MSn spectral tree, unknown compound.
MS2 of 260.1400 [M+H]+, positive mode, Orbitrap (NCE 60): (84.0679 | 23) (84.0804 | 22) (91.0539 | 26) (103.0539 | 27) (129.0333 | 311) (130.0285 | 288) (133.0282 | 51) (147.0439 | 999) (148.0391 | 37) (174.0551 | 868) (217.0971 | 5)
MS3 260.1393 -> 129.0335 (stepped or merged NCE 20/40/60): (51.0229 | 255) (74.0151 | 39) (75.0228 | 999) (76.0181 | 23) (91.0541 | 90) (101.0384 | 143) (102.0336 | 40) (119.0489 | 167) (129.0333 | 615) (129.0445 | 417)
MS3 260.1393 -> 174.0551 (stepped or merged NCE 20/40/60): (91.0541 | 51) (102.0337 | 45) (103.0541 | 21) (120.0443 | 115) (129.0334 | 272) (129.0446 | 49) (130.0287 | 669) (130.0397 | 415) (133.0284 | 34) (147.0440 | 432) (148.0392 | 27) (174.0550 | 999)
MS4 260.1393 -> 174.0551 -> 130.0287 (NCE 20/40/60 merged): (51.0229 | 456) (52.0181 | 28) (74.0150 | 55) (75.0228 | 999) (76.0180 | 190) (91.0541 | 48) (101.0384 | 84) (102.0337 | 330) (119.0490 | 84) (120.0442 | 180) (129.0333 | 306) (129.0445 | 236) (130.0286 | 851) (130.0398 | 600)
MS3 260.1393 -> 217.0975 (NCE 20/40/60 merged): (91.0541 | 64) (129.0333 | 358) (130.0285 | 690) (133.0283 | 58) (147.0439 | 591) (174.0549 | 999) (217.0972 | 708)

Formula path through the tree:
C14H18N3O2+ -(C5H13N3O)-> C9H5O+
C14H18N3O2+ -(C4H10N2)-> C10H8NO2+ -(C2H4O)-> C8H4NO+
C14H18N3O2+ -(C2H5N)-> C12H13N2O2+
1. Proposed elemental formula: C14H17N3O2
2. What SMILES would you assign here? O=C1c2ccccc2C(=O)N1CCN1CCNCC1
